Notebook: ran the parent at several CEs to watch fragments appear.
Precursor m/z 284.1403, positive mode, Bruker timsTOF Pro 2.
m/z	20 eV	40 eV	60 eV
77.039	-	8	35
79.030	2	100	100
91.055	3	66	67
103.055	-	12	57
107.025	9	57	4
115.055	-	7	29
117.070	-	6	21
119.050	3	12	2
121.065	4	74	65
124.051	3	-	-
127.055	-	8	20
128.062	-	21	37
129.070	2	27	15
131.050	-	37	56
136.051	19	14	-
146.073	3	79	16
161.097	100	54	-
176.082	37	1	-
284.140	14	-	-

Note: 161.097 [C11H13O+] is the top peak at low CE, replaced by 79.030 [C4H3N2+] once the energy is high.
Q: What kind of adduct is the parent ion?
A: [M+H]+
Q: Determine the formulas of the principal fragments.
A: 176.082 C9H10N3O+; 161.097 C11H13O+; 146.073 C8H8N3+; 136.051 C6H6N3O+; 131.050 C9H7O+; 129.070 C10H9+; 128.062 C10H8+; 127.055 C10H7+
Q: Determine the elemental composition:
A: C16H17N3O2
Q: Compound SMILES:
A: COc1ccc(C2CCN(C(=O)c3cnccn3)C2)cc1
